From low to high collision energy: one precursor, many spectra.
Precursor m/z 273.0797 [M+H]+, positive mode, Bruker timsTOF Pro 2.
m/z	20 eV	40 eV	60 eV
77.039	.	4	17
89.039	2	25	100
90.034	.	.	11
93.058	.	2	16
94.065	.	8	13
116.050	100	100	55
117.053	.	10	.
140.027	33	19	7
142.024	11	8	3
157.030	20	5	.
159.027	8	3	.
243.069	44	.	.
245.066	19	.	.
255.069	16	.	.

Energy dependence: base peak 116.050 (C8H6N+) at low CE -> 89.039 (C7H5+) at high CE.
1. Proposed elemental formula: C15H13ClN2O
2. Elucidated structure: N#Cc1cccc(CNc2cc(CO)ccc2Cl)c1
